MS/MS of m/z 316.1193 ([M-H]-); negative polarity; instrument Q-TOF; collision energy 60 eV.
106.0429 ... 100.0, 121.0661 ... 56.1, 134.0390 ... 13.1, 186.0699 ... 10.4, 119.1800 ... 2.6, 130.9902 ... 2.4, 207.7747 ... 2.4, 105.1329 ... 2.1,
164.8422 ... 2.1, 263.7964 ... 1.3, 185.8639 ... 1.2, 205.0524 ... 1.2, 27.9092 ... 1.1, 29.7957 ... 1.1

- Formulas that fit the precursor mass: C13H15F4N5 (+0.7 ppm), C17H19NO5 (+0.8 ppm), C15H16FN5O2 (-7.0 ppm); 46 CHNOPSFCl formulas within 10 ppm
- Elemental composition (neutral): C17H19NO5
- Note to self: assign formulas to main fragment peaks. 134.0390 C8H6O2-, 121.0661 C8H9O-, 106.0429 C7H6O-
- Molecular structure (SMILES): COc1ccc(C(=O)N(C)Cc2cc(C(=O)O)c(C)o2)c(C)c1
- Substance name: 5-{[1-(4-methoxy-2-methylphenyl)-N-methylformamido]methyl}-2-methylfuran-3-carboxylic acid
